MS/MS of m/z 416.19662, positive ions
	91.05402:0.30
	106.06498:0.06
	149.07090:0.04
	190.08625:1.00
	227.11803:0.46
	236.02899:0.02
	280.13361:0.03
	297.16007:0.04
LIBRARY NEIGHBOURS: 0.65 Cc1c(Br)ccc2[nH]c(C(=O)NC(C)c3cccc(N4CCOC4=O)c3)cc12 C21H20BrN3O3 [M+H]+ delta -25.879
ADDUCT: [M+H]+
CANDIDATE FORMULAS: C18H35Cl2NO5 (+0.3 ppm), C25H25N3O3 (-0.6 ppm), C15H31FN3O7P (+2.4 ppm), C20H28F3N3OS (-2.8 ppm), C22H32ClF2NS (-4.5 ppm); 53 CHNOPSFCl formulas within 5 ppm
FORMULA: C25H25N3O3
SMILES: COc1ccc(N2CC(NC(=O)N(Cc3ccccc3)c3ccccc3)CC2=O)cc1
INSTRUMENT: Orbitrap ID-X
COLLISION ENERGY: 30% (normalized)
